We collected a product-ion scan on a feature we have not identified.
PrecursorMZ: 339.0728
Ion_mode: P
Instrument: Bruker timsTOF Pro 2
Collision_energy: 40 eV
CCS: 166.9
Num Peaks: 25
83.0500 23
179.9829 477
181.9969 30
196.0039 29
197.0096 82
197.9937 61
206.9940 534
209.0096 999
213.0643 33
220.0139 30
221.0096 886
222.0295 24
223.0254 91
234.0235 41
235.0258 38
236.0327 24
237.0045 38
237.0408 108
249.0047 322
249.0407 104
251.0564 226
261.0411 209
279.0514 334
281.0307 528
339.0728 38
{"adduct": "[M+H]+", "formula": "C13H14ClF3N2O3", "groups": "ester, methoxy, aniline nitrogen, pyridine, morpholine, trifluoromethyl, aryl chloride", "smiles": "COC(=O)C1CN(c2ncc(C(F)(F)F)cc2Cl)CC(C)O1"}
